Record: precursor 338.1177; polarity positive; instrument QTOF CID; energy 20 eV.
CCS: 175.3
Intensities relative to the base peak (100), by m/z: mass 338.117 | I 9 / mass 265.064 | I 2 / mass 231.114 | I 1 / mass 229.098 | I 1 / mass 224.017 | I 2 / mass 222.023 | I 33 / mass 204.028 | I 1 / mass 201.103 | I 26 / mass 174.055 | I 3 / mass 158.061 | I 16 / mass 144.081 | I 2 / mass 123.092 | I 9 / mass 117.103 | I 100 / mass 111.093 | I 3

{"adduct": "[M+H]+", "formula": "C15H19N3O4S", "smiles": "o1nc(-c2ccccc2)cc1CS(=O)(=O)NC(C)C(=O)N(C)C"}
